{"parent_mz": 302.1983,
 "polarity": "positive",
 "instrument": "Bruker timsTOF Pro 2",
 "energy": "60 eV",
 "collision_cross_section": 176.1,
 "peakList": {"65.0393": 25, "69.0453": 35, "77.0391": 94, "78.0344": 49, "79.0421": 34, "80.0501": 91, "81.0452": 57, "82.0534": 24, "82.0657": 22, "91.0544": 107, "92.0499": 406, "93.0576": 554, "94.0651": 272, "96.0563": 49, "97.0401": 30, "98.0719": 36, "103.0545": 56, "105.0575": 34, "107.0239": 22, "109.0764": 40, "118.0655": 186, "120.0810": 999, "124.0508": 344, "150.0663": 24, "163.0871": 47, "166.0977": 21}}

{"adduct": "[M+H]+", "precursor_ion": "C16H24N5O+", "formula": "C16H23N5O", "rdbe": "8", "smiles": "CC(Cc1cccnc1)NC(=O)Nc1cn(C)nc1C(C)C"}
